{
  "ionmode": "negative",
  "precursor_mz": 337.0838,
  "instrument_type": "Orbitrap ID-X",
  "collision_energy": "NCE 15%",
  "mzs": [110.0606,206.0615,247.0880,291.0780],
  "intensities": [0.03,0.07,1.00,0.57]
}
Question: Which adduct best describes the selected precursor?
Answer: [M+HCOO]-
Question: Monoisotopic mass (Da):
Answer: 292.0859
Question: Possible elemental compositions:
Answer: C10H12N8OS (+0.4 ppm), C11H18Cl2N4O (-0.6 ppm), C14H13FN2O4 (-1.2 ppm), C6H15ClF2N6O3 (-2.1 ppm), C14H19ClF2S (-2.8 ppm); 21 CHNOPSFCl formulas within 5 ppm
Question: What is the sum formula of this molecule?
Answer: C14H13FN2O4
Question: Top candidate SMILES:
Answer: Cc1noc(C)c1CC(=O)Nc1ccc(F)c(C(=O)O)c1
